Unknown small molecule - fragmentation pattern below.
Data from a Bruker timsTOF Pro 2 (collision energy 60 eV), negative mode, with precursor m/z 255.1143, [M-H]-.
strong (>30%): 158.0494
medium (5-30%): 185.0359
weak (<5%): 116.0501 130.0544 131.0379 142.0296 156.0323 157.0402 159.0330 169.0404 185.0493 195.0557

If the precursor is [M-H]-, then M = 255.1143 + 1.0073 = 256.1216 Da.
There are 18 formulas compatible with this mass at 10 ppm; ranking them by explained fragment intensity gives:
C15H16N2O2 +1.6 ppm, 100%
C8H13FN8O +7.6 ppm, 96%
C7H20N4O4S +4.1 ppm, 94%
C8H21FN4S2 +9.4 ppm, 94%
Second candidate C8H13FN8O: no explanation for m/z 185.0493. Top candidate C15H16N2O2: C11H7NO2-.
Best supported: C15H16N2O2, mass error +1.6 ppm, RDBE 9.
Main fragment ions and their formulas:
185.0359 C10H5N2O2-, loss of C5H10
158.0494 C9H6N2O-, loss of C6H9O
Spectrum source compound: N(C(=O)C1CC1C)c1cccc2c(=O)n(C)ccc12, C15H16N2O2.
